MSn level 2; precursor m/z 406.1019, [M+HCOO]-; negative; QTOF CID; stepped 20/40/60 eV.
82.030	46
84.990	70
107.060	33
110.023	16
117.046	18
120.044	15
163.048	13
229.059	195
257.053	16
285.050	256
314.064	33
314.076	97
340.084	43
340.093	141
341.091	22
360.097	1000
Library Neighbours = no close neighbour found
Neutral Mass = 361.1050
Formula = C15H15F4N3O3
Precursor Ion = C16H16F4N3O5-
Fragments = 360.097 C15H14F4N3O3-, 285.050 C12H8F3N2O3-, 229.059 C10H8F3N2O-
Smiles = C1CN(c2cccc(OC(F)(F)F)c2)C(=O)C1NC(=O)N1CC(F)C1
